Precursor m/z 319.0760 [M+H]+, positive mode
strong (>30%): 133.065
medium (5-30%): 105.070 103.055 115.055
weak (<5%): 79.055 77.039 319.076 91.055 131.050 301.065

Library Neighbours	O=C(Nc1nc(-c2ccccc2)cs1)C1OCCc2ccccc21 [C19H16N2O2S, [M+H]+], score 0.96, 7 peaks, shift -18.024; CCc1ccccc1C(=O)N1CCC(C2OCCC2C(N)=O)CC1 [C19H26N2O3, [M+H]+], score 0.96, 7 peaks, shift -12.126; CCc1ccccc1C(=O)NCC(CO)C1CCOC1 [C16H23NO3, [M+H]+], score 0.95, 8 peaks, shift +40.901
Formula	C15H14N2O4S
Precursor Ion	C15H15N2O4S+
Fragments	133.065 C9H9O+, 105.070 C8H9+, 103.055 C8H7+
Diagnostic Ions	91.055 = benzyl/tropylium; 77.039 = phenyl
Groups	carboxylic acid; amide; benzene ring; thiazole
Smiles	O=C(O)c1csc(CNC(=O)C2OCCc3ccccc32)n1
Instrument	Bruker timsTOF Pro 2
Collision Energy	stepped 20/40/60 eV
